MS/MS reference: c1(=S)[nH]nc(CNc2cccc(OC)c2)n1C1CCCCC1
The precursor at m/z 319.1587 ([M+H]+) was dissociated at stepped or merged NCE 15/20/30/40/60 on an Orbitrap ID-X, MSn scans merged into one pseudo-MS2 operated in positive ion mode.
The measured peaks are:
136.075:100%,237.080:81%,319.158:66%,
102.012:34%,124.075:33%,123.068:24%,
106.065:23%,55.054:20%,196.090:19%,
94.065:14%,93.057:14%,116.027:13%,
108.057:13%,184.090:11%,80.049:9%,
81.070:8%,83.085:8%,81.057:8%,
77.038:7%,79.054:6%
